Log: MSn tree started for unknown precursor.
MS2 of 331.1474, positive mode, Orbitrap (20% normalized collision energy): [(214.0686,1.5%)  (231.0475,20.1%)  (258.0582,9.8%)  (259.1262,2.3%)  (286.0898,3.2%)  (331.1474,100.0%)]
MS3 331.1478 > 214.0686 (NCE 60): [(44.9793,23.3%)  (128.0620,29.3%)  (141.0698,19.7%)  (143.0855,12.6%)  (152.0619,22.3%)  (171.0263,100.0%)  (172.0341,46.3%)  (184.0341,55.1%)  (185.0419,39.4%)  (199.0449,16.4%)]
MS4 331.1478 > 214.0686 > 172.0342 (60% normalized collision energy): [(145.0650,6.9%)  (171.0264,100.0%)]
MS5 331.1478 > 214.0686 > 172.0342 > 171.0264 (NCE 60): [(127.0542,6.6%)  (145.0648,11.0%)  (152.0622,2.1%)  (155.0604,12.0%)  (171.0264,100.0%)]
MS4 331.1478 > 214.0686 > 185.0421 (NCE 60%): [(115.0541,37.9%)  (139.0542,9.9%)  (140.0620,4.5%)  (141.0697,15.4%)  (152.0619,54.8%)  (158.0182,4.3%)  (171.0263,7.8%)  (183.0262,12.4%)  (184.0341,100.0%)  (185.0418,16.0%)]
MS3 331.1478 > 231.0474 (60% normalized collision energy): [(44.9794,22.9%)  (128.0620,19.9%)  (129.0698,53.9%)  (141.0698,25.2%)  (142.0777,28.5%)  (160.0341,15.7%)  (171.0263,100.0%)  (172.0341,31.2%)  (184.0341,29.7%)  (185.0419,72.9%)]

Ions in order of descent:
C18H23N2O2S+ -(C5H11NO2)-> C13H12NS+ -(C2H4N)-> C11H8S+ -(H)-> C11H7S+
C18H23N2O2S+ -(C5H11NO2)-> C13H12NS+ -(CH3N)-> C12H9S+
C18H23N2O2S+ -(C5H12N2)-> C13H11O2S+
- By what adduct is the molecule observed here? [M+H]+
- Chemical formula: C18H22N2O2S
- Canonical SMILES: CCOC(=O)C(C#N)(CCN(C)C)c1csc2ccc(C)cc12
